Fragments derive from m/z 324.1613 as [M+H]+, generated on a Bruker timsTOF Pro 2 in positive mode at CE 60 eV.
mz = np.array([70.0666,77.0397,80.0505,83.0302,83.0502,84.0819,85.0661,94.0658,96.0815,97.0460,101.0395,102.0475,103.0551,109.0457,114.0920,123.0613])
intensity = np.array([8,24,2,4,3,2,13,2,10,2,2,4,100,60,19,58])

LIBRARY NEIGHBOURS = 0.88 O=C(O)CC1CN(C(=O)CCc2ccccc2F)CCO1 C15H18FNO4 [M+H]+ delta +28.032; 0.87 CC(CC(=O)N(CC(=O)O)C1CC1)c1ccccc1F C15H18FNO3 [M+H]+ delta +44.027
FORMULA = C17H22FNO4
FRAGMENTS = 123.0613 C8H8F+, 114.0920 C6H12NO+, 109.0457 C7H6F+, 96.0815 C6H10N+, 85.0661 C5H9O+
RDBE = 7
NAME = 3-[3-(2-fluorophenyl)-N-[(oxolan-2-yl)methyl]propanamido]propanoic acid
SMILES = O=C(O)CCN(CC1CCCO1)C(=O)CCc1ccccc1F
